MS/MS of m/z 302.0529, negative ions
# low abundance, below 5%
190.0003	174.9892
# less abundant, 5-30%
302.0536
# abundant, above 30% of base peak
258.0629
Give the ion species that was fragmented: [M-H]-
MolecularFormula: C12H17NO4S2
Which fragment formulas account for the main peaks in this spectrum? 258.0629 C11H16NO2S2-; 174.9892 C6H7O2S2-
Loss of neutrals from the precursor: CO2 (carbon dioxide) to 258.0629
Proposed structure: CCc1ccc(S(=O)(=O)N2CC(C)C(C(=O)O)C2)s1
So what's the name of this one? rac-(3R,4R)-1-[(5-ethylthiophen-2-yl)sulfonyl]-4-methylpyrrolidine-3-carboxylic acid
Which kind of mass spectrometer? Bruker timsTOF Pro 2
Which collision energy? 20 eV
Collision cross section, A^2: 166.4
